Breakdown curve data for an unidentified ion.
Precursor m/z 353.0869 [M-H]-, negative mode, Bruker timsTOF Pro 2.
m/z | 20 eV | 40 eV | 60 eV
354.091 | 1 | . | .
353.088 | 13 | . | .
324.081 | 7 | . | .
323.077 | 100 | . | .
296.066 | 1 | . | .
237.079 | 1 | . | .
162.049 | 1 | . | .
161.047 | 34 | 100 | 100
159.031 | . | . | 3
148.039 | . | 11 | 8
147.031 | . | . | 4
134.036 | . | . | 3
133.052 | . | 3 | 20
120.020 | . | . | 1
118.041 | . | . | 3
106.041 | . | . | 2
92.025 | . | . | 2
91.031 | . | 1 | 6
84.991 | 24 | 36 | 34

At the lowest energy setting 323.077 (C14H10F3N4O2-) is the base peak; at the highest, 161.047 (C7H5N4O-) is.
- Fragment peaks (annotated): 323.077 C14H10F3N4O2-, 161.047 C7H5N4O-, 148.039 C8H6NO2-, 133.052 C6H5N4-, 84.991 CF3O-
- What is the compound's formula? C15H13F3N4O3
- Give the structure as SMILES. C(O)C(Nc1ncnc2onc(C)c12)c1ccccc1OC(F)(F)F
- What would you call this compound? 2-({3-methyl-[1,2]oxazolo[5,4-d]pyrimidin-4-yl}amino)-2-[2-(trifluoromethoxy)phenyl]ethan-1-ol
